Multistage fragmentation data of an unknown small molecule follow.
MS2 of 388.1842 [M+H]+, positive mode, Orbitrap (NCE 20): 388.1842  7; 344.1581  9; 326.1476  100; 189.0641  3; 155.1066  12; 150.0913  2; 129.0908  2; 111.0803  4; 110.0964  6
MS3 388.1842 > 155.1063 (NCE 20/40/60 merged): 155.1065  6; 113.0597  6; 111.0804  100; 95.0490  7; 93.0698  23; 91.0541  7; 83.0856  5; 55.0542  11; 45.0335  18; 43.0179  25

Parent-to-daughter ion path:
C18H25F3N3O3+ -(C9H10F3N3O)-> C9H15O2+
{"formula": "C18H24F3N3O3", "smiles": "CC1(C2CCCN(C(=O)Cn3nc(C(F)(F)F)c4c3CCC4)C2)OCCO1"}
